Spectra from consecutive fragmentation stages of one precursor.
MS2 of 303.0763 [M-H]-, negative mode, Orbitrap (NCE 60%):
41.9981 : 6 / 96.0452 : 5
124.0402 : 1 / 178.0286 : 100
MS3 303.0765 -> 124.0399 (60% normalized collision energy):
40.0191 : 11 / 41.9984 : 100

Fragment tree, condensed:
C13H11F4N2O2- -(C7H5F4N)-> C6H6NO2-
{"formula": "C13H12F4N2O2", "smiles": "O=C1CCCC(C(=O)Nc2ccc(F)c(C(F)(F)F)c2)N1"}
